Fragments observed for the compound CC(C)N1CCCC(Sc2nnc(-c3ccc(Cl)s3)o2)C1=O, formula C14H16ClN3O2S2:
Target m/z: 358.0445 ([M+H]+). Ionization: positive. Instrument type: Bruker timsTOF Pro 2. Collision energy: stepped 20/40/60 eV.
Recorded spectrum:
Dominant [over 30%] at m/z 172.079 [C8H14NOS+] 102.038 [C4H8NS+].
Intermediate [5 to 30%] at m/z 358.045 [C14H17ClN3O2S2+] 130.032 [C5H8NOS+] 144.085 [C7H14NS+] 126.092 [C7H12NO+] 87.027 [C4H7S+] 142.959.
